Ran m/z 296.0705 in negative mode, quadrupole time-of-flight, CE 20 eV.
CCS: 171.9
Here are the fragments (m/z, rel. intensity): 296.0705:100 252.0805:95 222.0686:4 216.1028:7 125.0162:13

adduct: [M-H]-
neutral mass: 297.0768
formula: C14H16ClNO4
precursor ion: C14H15ClNO4-
smiles: Cc1cc(C(=O)NC2(C(=O)O)CCOCC2)ccc1Cl
